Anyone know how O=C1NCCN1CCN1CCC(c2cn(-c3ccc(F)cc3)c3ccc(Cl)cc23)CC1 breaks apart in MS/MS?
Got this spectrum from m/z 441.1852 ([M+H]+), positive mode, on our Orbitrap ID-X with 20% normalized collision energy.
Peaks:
113.071 <35>[C5H9N2O+] 142.097 <7>[C6H12N3O+] 441.185 <100>[C24H27ClFN4O+]
